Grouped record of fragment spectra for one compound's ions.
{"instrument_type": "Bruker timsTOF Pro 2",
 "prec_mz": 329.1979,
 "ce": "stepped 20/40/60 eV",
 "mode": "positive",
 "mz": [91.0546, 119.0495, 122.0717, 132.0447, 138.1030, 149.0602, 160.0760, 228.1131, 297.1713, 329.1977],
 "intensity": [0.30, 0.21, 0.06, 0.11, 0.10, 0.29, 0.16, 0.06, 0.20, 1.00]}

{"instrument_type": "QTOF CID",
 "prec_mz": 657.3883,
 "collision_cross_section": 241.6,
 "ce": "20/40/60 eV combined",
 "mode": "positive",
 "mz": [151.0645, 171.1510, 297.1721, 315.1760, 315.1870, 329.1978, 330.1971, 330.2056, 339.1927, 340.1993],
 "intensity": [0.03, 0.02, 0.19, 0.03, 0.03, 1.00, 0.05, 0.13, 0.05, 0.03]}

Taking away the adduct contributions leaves 328.1906 from 329.1979 as [M+H]+; 328.1905 from 657.3883 as [2M+H]+.
1. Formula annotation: C18H24N4O2
2. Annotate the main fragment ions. from the [2M+H]+ precursor, 329.1978 C18H25N4O2+; 297.1721 C17H21N4O+
3. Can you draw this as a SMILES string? COCc1ccccc1C(=O)N1CCn2c(C(C)C)nnc2C1C
